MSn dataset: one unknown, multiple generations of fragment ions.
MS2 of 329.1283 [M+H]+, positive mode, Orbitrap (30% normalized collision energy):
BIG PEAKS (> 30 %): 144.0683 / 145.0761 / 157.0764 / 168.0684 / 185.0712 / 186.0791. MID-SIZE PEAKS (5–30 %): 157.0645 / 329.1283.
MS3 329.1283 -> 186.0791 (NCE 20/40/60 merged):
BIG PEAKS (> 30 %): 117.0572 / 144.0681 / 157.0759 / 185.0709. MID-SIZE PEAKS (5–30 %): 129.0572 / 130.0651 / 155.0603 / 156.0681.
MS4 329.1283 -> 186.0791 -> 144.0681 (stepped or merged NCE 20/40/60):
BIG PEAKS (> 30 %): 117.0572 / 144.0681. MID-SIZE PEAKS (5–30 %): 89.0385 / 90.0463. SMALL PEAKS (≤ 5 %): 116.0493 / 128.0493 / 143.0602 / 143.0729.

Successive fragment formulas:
C21H17N2O2+ -(C10H7O)-> C11H10N2O+ -(C2H2O)-> C9H8N2+
{"formula": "C21H16N2O2", "smiles": "O=C(COc1cccc2ccccc12)Nc1cccc2cccnc12", "name": "2-naphthalen-1-yloxy-N-quinolin-8-ylacetamide"}
